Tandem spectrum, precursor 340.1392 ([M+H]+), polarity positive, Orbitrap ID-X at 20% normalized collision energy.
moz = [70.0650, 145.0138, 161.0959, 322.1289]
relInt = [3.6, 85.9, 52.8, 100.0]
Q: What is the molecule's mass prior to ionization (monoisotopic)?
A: 339.1327
Q: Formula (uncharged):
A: C17H25NO2S2
Q: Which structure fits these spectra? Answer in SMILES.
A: CC(C)(C)c1ccc(C(=O)NCC2(O)CSCCSC2)cc1
